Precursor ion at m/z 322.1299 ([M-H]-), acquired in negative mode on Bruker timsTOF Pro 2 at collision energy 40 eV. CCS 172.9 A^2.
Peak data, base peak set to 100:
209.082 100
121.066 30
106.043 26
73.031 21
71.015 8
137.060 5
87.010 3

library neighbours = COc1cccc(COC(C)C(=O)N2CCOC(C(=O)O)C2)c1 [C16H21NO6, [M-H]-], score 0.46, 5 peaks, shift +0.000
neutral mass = 323.1369
formula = C16H21NO6
precursor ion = C16H20NO6-
smiles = COc1cccc(COC(C)C(=O)N2CCOCC2C(=O)O)c1
